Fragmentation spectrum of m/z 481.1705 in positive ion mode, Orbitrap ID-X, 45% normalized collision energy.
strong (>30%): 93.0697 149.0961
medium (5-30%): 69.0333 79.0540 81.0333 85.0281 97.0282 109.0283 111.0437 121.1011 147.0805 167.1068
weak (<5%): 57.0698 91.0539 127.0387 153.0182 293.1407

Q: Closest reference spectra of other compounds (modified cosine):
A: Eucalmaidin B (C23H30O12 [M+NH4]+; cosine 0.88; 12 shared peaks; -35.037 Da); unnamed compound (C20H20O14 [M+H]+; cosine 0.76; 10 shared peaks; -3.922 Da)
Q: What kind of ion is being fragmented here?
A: [M+H-H2O]+
Q: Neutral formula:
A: C23H30O12
Q: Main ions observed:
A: 167.1068 C10H15O2+, 149.0961 C10H13O+, 121.1011 C9H13+, 93.0697 C7H9+, 81.0333 C5H5O+
Q: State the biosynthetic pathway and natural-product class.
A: Shikimates and Phenylpropanoids / Phenolic acids (C6-C1) / Gallotannins
Q: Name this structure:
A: cypellocarpin A
Q: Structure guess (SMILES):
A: C1(COC(=O)C2=CCC(C(C)(C)O)CC2)OC(Oc2cc(C(=O)O)cc(O)c2O)C(O)C(O)C1O
Q: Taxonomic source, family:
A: Myrtaceae
